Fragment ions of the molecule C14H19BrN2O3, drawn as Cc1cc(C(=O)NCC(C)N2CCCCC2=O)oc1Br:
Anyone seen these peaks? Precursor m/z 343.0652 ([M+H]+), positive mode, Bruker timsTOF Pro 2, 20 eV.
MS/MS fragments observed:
139.1243 [56]
140.1076 [999]
183.1129 [230]
186.9395 [23]
243.9973 [245]
325.0564 [336]
343.0653 [619]
CCS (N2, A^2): 173.4
